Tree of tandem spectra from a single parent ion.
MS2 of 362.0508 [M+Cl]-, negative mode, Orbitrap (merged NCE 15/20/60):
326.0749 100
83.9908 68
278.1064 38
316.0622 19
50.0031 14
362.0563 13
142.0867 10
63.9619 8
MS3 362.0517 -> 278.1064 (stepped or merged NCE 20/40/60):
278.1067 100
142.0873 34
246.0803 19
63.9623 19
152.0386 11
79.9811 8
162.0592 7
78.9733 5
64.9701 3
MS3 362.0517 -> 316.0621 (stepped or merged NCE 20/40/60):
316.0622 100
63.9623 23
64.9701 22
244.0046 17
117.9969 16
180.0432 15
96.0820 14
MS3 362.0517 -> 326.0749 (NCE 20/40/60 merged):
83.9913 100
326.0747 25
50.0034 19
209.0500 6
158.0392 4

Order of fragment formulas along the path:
C12H17ClN5O2S2- -(CH2S)-> C11H15ClN5O2S-
C12H17ClN5O2S2- -(ClH)-> C12H16N5O2S2-
Top-ranked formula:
C12H17N5O2S2
Structure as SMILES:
COCCc1nsc(NC(C)CNC(=O)c2ccsn2)n1
